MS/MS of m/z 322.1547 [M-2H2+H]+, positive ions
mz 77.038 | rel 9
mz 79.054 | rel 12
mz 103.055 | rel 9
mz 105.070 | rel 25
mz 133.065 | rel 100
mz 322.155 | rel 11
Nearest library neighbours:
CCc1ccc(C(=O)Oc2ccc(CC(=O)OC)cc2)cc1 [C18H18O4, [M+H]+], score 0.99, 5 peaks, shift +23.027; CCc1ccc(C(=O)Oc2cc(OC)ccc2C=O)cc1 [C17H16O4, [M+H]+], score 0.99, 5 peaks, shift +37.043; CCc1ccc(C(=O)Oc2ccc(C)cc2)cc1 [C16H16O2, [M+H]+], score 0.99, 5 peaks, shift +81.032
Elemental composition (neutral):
C19H23N3O2
Marker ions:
77.038 = phenyl
Which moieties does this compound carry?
amide, benzene ring, piperidine, pyrimidine
Write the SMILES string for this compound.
N1(C(=O)c2cncnc2C(C)C)CCC(Oc2ccccc2)CC1
Which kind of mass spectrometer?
Bruker timsTOF Pro 2
Energy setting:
20/40/60 eV combined
CCS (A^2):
172.7
